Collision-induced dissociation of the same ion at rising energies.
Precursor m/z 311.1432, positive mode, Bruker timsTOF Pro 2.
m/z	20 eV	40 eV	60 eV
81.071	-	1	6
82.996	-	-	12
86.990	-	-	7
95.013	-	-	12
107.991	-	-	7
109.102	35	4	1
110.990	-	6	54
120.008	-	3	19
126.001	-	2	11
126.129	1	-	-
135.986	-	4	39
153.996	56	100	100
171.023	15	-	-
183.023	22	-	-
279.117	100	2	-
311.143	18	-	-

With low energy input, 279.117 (C14H19N2O2S+) is the prominent product ion; with high energy input, 153.996 (C6H4NO2S+) is.
ADDUCT: [M+H]+
FRAGMENTS: 279.117 C14H19N2O2S+, 153.996 C6H4NO2S+, 135.986 C6H2NOS+, 126.001 C5H4NOS+, 110.990 C5H3OS+, 109.102 C8H13+, 82.996 C4H3S+
FORMULA: C15H22N2O3S
SMILES: CCCC1(COC)CCCN1C(=O)c1cc(C(N)=O)cs1
